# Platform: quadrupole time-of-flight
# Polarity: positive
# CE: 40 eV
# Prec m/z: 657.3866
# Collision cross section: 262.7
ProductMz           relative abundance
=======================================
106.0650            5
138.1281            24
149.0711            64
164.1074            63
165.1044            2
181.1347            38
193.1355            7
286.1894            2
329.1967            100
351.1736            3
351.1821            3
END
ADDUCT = [2M+H]+
FORMULA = C18H24N4O2
FRAGMENTS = 329.1967 C18H25N4O2+, 181.1347 C10H17N2O+, 164.1074 C10H14NO+, 149.0711 C8H9N2O+, 138.1281 C9H16N+
GROUPS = amide, urea, benzene ring
SMILES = Cc1cc(C(=O)NCc2ccc(NC(N)=O)cc2)c(C)n1C(C)C
